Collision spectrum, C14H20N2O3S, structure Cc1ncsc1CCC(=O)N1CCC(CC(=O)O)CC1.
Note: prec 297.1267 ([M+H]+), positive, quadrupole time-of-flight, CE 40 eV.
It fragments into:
81.070=13
82.066=77
83.050=13
85.011=5
85.065=15
110.060=16
112.022=100
124.076=7
126.038=39
126.092=49
128.072=5
144.102=52
152.071=13
154.032=21
297.127=10
